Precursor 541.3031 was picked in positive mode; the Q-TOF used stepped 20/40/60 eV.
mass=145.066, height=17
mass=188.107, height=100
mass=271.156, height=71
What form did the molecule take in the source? [2M+H]+. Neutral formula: C15H18N4O. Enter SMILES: Cc1nncn1CCNC(=O)c1cccc(C2CC2)c1.
